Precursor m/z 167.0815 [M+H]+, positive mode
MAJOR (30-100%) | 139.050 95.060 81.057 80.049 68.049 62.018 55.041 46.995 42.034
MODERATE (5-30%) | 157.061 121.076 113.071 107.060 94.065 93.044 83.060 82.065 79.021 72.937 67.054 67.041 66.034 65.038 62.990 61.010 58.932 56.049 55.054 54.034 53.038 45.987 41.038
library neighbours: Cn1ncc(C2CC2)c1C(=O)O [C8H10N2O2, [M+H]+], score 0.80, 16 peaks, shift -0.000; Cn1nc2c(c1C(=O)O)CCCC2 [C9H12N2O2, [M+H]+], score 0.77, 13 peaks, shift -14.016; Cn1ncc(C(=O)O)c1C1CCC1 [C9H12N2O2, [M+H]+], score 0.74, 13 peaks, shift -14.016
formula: C8H10N2O2
fragments: 139.050 C6H7N2O2+; 95.060 C5H7N2+; 83.060 C4H7N2+
neutral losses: C2H4 (ethylene) to 139.050
groups: carboxylic acid; pyrazole
smiles: Cn1nc2c(c1C(=O)O)CCC2
instrument: Orbitrap ID-X
collision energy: 60% (normalized)
